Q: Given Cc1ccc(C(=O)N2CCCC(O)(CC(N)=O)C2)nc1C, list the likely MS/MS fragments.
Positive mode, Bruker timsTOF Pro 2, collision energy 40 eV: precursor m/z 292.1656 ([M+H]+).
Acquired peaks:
STRONG: 106.065 [C7H8N+]. MEDIUM: 77.039 [C6H5+],79.054 [C6H7+],96.081 [C6H10N+],134.060 [C8H8NO+]. WEAK: 82.066 [C5H8N+],124.076 [C7H10NO+].
